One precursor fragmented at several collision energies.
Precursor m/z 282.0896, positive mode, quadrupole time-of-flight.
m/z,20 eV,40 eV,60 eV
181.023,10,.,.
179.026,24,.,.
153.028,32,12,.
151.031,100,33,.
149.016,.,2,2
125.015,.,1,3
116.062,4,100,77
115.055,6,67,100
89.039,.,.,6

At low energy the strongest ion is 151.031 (C9H8Cl+), but at high energy 115.055 (C9H7+) outgrows it.
Precursor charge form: [M+H]+. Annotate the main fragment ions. 179.026 C10H8ClO+, 151.031 C9H8Cl+, 116.062 C9H8+, 115.055 C9H7+. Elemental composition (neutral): C14H16ClNO3. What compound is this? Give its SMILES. CCN(CC(=O)O)C(=O)C1(c2cccc(Cl)c2)CC1.
